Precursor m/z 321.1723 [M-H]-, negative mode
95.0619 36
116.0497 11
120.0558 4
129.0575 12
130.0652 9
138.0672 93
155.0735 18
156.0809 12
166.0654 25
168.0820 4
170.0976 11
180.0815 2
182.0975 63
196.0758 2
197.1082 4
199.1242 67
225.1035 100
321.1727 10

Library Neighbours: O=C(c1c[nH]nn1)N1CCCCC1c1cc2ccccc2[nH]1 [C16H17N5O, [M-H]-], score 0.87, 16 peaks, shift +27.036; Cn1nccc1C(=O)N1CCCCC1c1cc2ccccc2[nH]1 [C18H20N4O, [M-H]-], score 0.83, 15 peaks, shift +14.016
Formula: C19H22N4O
Smiles: CCc1cc(C(=O)N2CCCCC2c2cc3ccccc3[nH]2)[nH]n1
Instrument: Bruker timsTOF Pro 2
Collision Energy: 40 eV
Ccs: 183.8
